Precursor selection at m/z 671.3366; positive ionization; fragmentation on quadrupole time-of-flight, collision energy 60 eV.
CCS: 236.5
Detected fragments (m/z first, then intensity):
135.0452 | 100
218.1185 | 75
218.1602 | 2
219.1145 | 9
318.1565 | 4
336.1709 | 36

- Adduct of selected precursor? [2M+H]+
- What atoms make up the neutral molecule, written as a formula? C20H21N3O2
- Degree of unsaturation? 12
- Contained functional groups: amide; alcohol; benzene ring; piperidine; imidazole
- Top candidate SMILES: O=C(c1cccc(CO)c1)N1CCCC(n2cnc3ccccc32)C1
